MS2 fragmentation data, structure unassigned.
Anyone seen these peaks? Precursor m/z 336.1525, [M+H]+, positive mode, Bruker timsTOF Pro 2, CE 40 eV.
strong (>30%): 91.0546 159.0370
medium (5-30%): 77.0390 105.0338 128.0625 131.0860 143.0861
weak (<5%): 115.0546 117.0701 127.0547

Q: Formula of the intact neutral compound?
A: C17H19F2N3O2
Q: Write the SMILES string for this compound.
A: Cn1nc(C(=O)NC2CC(CO)(c3ccccc3)C2)cc1C(F)F
